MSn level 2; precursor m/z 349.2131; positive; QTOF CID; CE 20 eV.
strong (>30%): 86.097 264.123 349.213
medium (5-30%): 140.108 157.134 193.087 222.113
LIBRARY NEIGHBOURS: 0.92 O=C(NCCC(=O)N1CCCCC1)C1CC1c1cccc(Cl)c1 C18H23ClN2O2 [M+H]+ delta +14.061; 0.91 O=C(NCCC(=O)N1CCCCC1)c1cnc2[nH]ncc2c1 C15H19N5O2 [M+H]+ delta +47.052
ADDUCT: [M+H]+
FORMULA: C19H28N2O4
FRAGMENTS: 264.123 C14H18NO4+; 222.113 C12H16NO3+; 193.087 C11H13O3+; 140.108 C8H14NO+; 86.097 C5H12N+
RDBE: 7
GROUPS: amide, methoxy, benzene ring, piperidine
SMILES: c1cc(C)cc(OC)c1OCCC(=O)NCCC(=O)N1CCCCC1
NAME: 3-(2-methoxy-4-methylphenoxy)-N-[3-oxo-3-(piperidin-1-yl)propyl]propanamide
